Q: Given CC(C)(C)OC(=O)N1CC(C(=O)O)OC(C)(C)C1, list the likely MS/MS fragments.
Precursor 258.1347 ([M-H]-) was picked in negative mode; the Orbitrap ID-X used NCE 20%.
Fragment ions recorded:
Product m/z | Intensity
258.1347 | 1.00
158.0817 | 0.10
43.0184 | 0.05
73.0654 | 0.03
